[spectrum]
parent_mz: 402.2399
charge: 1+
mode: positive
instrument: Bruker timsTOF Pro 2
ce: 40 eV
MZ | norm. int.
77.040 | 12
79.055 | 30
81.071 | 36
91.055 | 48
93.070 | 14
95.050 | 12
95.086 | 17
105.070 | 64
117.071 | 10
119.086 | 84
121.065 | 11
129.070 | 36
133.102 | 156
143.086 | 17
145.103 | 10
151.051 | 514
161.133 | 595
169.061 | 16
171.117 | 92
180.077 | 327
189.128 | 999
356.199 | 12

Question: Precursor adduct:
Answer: [M+H]+
Question: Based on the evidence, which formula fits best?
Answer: C22H31N3O4
Question: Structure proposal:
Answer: CCOC(=O)C(CNC(=O)c1c(C)c(C)n[nH]c1=O)C1C2CC3CC(C2)CC1C3
